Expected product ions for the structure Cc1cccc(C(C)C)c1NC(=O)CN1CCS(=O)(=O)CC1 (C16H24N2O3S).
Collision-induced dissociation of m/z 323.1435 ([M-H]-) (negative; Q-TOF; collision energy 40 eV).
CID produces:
**over 30%** 148.114 187.125 205.135
**5 to 30%** 78.986 231.151 259.182
**up to 5%** 158.097 171.105 174.092
CCS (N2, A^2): 177.9
